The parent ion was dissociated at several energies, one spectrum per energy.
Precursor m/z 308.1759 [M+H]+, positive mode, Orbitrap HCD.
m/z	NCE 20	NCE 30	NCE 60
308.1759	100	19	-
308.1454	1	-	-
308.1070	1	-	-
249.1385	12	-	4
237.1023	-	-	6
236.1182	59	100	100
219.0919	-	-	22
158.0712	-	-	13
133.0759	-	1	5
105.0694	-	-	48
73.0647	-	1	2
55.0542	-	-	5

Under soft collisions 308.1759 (C19H22N3O+) leads; under hard collisions 236.1182 (C15H14N3+) leads.
Which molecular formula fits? C19H21N3O. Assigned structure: Cc1ccc2nc(NC(C)(C)CO)nc(-c3ccccc3)c2c1.
